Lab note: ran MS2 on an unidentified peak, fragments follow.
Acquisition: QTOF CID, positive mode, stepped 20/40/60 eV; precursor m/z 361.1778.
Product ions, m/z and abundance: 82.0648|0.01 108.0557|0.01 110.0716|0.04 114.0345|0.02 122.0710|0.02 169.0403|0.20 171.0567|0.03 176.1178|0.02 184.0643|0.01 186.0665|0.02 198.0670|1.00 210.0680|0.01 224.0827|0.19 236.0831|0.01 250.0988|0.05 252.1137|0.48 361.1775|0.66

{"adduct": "[M+H]+", "formula": "C20H20N6O", "smiles": "CN(c1cccnn1)C1CCN(c2ncnc3c2oc2ccccc23)CC1"}
